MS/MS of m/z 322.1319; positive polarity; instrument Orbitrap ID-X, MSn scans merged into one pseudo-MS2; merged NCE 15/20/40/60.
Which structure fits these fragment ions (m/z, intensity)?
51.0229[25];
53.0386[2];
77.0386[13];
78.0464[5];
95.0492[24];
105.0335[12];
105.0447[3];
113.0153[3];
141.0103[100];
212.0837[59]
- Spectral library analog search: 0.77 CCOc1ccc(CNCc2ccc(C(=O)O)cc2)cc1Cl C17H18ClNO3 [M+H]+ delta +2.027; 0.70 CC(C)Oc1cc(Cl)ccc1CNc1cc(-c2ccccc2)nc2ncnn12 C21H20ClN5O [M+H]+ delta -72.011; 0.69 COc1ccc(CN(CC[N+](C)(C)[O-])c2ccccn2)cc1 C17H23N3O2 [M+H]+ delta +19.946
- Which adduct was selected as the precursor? [M+H]+
- MONOISOTOPIC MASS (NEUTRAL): 321.1244
- Molecular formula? C16H20ClN3O2
- Which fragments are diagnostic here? 77.0386 = phenyl
- Rings/DBs: 8
- SMILES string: CC(C)C(NCc1cccc(O)c1Cl)c1nc(C2CC2)no1
